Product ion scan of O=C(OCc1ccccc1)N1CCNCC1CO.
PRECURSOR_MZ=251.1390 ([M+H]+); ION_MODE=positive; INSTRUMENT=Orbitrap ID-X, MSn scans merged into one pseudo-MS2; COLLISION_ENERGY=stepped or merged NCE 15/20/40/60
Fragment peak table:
> 30 % at m/z 65.038; 91.054; 207.149.
5–30 % at m/z 99.091; 251.139.
≤ 5 % at m/z 51.023; 63.023; 85.076.
